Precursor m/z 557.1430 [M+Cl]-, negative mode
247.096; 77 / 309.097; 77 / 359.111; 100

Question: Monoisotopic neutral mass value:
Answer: 522.1737
Question: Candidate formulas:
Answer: C25H30O12 (-0.2 ppm), C17H25F3N10O4S (+0.6 ppm), C16H36Cl2N8O3S2 (+1.4 ppm), C15H27F4N8O6P (+1.7 ppm), C18H35O15P (+4.3 ppm); 245 CHNOPSFCl formulas within 5 ppm
Question: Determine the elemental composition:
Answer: C25H30O12
Question: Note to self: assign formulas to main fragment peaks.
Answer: 309.097 C15H17O7-
Question: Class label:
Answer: Phenylpropanoids and polyketides / Tannins
Question: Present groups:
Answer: ester, alcohol, methoxy, glycoside, benzene ring
Question: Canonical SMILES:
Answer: C1(CO)OC(Oc2cc(OC(=O)c3c(C)cc(OC)cc3OC)cc(C)c2C(=O)OC)C(O)C(O)C1O
Question: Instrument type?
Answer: Orbitrap ID-X
Question: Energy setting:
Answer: NCE 20%
